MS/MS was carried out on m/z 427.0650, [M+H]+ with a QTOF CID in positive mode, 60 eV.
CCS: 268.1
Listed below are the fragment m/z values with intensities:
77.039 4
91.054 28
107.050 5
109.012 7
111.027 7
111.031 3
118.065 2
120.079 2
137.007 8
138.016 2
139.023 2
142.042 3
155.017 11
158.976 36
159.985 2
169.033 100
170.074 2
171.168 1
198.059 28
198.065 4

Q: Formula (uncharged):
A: C19H20Cl2N2O3S
Q: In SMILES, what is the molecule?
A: Clc1cc(Cl)ccc1CC(C)NC(=O)N1CCS(=O)(=O)c2ccccc2C1
